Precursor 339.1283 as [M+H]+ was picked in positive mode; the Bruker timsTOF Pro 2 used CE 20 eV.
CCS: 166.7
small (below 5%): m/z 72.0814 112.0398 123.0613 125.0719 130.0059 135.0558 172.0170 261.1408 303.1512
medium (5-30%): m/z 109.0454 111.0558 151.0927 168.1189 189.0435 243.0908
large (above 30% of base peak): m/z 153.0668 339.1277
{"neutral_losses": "ClH (hydrogen chloride) to 303.1512", "formula": "C17H20ClFN2O2", "smiles": "Cc1noc(Cl)c1CCC(=O)NCC(C)(C)c1ccc(F)cc1"}
